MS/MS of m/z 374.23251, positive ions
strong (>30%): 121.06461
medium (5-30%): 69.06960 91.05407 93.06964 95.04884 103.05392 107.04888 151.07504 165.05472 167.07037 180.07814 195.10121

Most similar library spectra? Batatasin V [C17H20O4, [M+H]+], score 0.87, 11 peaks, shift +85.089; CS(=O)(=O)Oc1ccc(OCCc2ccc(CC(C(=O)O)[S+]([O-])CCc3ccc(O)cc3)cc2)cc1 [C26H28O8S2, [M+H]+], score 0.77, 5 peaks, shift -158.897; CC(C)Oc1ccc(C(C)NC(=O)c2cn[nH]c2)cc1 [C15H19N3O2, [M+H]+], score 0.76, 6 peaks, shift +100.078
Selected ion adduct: [M+NH4]+
Suggest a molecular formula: C22H28O4
Best-matching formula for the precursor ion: C22H32NO4+
Which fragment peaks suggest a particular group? 121.06461 = methoxybenzyl, 107.04888 = hydroxybenzyl, 91.05407 = benzyl/tropylium, 69.06960 = prenyl cation
State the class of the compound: Phenylpropanoids and polyketides > Stilbenes
Please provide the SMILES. COc1cc(CCc2ccc(OCC=C(C)C)cc2)cc(OC)c1OC
Instrument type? Orbitrap ID-X
Collision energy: NCE 60%
